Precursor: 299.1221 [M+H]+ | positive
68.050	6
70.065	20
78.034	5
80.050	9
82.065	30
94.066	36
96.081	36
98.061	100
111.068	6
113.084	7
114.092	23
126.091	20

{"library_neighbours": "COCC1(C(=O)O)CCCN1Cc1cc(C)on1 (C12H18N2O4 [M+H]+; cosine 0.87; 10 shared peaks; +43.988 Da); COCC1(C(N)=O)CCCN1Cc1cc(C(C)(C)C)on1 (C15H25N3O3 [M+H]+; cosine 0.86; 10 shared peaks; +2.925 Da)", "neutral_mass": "298.1140", "candidate_formulas": "C12H13F3N6 (-1.9 ppm), C11H17F3N2O4 (+2.6 ppm), C18H19O2P (+8.6 ppm); 36 CHNOPSFCl formulas within 10 ppm", "formula": "C11H17F3N2O4", "fragments": "126.091 C7H12NO+, 114.092 C6H12NO+, 98.061 C5H8NO+, 96.081 C6H10N+, 94.066 C6H8N+, 82.065 C5H8N+, 80.050 C5H6N+, 70.065 C4H8N+", "diagnostic_ions": "70.065 = pyrrolinium (proline/pyrrolidine immonium)", "rdbe": "3", "smiles": "COCC1(C(=O)O)CCCN1CC(=O)NCC(F)(F)F", "instrument": "Bruker timsTOF Pro 2", "collision_energy": "60 eV", "ccs": "160.5"}
